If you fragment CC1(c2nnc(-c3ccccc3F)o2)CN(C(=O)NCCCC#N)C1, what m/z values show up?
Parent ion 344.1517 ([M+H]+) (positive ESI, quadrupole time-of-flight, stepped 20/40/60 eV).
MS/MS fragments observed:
mz,intensity,formula
205.078,999,C11H10FN2O+
344.153,356,C17H19FN5O2+
260.084,264,C13H11FN3O2+
123.026,221,
234.105,219,C12H13FN3O+
122.041,175,
111.056,165,C5H7N2O+
177.083,149,C10H10FN2+
162.072,133,
163.031,65,C8H4FN2O+
232.089,55,C12H11FN3O+
95.029,51,C6H4F+
217.078,50,C12H10FN2O+
137.052,46,C7H6FN2+
102.034,42,
Ion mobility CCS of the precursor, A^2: 178.1
